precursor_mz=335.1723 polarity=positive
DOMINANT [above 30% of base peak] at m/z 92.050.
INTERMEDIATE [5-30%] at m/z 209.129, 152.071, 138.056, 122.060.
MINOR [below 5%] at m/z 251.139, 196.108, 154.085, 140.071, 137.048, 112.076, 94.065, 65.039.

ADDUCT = [M+H]+
CANDIDATE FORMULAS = C8H24ClFN8O3 (+1.9 ppm), C16H22N4O4 (+2.7 ppm), C14H27FN4S2 (-3.3 ppm), C15H26O8 (+6.8 ppm); 33 CHNOPSFCl formulas within 10 ppm
FORMULA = C16H22N4O4
FRAGMENTS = 152.071 C8H10NO2+; 122.060 C7H8NO+; 92.050 C6H6N+
SMILES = COc1ccnc(CN2CC(C)OC(c3nc(C)no3)C2)c1OC
NAME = (2R,6R)-4-[(3,4-dimethoxypyridin-2-yl)methyl]-2-methyl-6-(3-methyl-1,2,4-oxadiazol-5-yl)morpholine
INSTRUMENT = Bruker timsTOF Pro 2
COLLISION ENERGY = 40 eV
CCS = 177.4
